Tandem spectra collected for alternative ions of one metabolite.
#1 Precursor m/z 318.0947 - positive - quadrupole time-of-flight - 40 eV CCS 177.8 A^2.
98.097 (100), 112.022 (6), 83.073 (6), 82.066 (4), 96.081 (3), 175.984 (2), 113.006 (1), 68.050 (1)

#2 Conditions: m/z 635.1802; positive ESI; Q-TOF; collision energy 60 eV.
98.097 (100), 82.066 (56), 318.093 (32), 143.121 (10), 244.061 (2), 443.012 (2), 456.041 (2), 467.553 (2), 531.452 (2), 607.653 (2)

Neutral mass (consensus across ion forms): 317.0874 from 318.0947 as [M+H]+, 317.0865 from 635.1802 as [2M+H]+
Predicted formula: C12H19N3O3S2. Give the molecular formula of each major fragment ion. from the [M+H]+ precursor, 112.022 C5H6NS+; 98.097 C6H12N+; 96.081 C6H10N+; 83.073 C5H9N+; 82.066 C5H8N+. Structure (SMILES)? CC1(C)CCNC1C(=O)NCc1ccc(S(N)(=O)=O)s1. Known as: 3,3-dimethyl-N-[(5-sulfamoylthiophen-2-yl)methyl]pyrrolidine-2-carboxamide.
